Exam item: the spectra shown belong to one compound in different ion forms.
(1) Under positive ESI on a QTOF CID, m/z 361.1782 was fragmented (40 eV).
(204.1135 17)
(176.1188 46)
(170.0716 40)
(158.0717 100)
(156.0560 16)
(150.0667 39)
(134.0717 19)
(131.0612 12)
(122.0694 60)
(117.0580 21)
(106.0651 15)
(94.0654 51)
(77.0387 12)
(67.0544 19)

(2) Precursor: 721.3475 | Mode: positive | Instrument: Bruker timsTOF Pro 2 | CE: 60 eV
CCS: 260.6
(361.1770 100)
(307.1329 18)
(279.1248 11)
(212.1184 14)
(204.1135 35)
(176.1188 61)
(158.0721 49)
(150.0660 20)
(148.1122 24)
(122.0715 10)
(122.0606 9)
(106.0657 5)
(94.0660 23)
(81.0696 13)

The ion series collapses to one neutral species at 360.1709 from 361.1782 as [M+H]+; 360.1701 from 721.3475 as [2M+H]+.
Formula	C20H20N6O
Fragments	from the [2M+H]+ precursor, 361.1770 C20H21N6O+, 307.1329 C16H15N6O+, 212.1184 C13H14N3+, 176.1188 C10H14N3+, 158.0721 C9H8N3+
Smiles	c1cc(-c2noc(C3CCc4nnn(C5CCC5)c4C3)n2)c2cc[nH]c2c1
